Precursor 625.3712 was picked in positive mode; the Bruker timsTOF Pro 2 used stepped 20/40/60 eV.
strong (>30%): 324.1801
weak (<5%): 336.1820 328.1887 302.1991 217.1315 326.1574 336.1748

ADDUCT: [2M+Na]+
NEUTRAL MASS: 301.1903
FORMULA: C16H23N5O
SMILES: CC(C(=O)Nc1cc(CC2CCCCC2)n[nH]1)n1ccnc1
